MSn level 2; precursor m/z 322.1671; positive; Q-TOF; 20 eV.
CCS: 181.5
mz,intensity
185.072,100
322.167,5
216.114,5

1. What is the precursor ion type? [M+H]+
2. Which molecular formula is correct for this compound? C18H19N5O
3. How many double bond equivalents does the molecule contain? 12
4. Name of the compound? N,3-dimethyl-1-phenyl-N-[2-(pyrazin-2-yl)ethyl]-1H-pyrazole-4-carboxamide
5. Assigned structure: Cc1nn(-c2ccccc2)cc1C(=O)N(C)CCc1cnccn1
